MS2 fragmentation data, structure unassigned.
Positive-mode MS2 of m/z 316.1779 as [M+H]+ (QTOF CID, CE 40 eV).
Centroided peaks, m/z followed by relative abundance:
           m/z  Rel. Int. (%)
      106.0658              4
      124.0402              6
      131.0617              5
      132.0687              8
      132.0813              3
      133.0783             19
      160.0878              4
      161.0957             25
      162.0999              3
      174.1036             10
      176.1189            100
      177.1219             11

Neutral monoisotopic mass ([M+H]+): 316.1779 - 1.0073 = 315.1706 Da
Formula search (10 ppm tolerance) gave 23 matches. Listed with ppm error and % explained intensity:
C13H22FN5O3 -0.1 ppm, 90%
C16H21N5O2 +3.5 ppm, 90%
C11H19F2N9 -8.0 ppm, 86%
Parsimony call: C16H21N5O2 (+3.5 ppm, RDBE 9) beats C13H22FN5O3, which covers the fragments equally but needs more heteroatom kinds.
Peak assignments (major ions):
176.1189 C10H14N3+, loss of C6H8N2O2
174.1036 C10H12N3+, loss of C6H10N2O2
133.0783 C8H9N2+, loss of C8H13N3O2
132.0687 C8H8N2+, loss of C8H14N3O2
124.0402 C6H6NO2+, loss of C10H16N4
Q: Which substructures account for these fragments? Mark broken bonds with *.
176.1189 *CCCC(*)c1ccc(N(C)C)nn1
174.1036 *CCCC(*)c1ccc(N(C)C)nn1
124.0402 *C(=O)c1ncoc1CC
Spectrum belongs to 6-[1-(5-ethyl-1,3-oxazole-4-carbonyl)pyrrolidin-2-yl]-N,N-dimethylpyridazin-3-amine (C16H21N5O2); structure given as CCc1ocnc1C(=O)N1CCCC1c1ccc(N(C)C)nn1.
